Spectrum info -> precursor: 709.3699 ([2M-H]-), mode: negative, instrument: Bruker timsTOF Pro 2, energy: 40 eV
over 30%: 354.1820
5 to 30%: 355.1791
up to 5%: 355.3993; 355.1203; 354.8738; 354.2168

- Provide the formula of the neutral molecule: C20H25N3O3
- Fragment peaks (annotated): 354.1820 C20H24N3O3-
